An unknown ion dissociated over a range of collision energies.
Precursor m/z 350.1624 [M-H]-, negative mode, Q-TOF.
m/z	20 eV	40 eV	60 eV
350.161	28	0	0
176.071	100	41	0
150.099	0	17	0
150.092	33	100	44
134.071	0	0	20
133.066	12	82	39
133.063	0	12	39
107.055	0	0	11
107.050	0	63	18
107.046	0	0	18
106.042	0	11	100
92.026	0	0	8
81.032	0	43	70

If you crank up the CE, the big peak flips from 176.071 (C10H10NO2-) to 106.042 (C5H4N3-).
Predicted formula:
C19H21N5O2
Any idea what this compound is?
1-[1-(3-hydroxyphenyl)propan-2-yl]-3-{1-[(pyridin-2-yl)methyl]-1H-pyrazol-3-yl}urea
Tentative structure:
CC(Cc1cccc(O)c1)NC(=O)Nc1ccn(Cc2ccccn2)n1
